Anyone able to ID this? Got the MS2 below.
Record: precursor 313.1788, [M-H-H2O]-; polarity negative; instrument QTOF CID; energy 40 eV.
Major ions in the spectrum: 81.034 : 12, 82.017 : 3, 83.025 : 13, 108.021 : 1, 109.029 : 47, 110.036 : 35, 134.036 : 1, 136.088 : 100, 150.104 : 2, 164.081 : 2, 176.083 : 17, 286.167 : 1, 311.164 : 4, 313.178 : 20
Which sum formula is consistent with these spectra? C16H24N6O2
Molecular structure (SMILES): CCN1CCOC(CNC(=O)Cn2cccn2)C1c1nccn1C
